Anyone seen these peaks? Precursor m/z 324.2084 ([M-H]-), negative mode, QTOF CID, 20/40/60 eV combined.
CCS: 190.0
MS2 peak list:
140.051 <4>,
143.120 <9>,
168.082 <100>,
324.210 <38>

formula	C20H27N3O
groups	amide; tertiary amine; benzene ring; indole
smiles	CC(C)CNC(=O)C(C)N1CC=C(c2c[nH]c3ccccc23)CC1
